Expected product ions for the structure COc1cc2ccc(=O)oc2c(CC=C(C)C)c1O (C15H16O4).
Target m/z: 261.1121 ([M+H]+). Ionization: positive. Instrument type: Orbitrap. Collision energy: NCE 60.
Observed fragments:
91.054 16 | 106.041 12 | 121.065 23 | 134.036 30 | 162.031 100 | 190.027 25 | 205.050 12
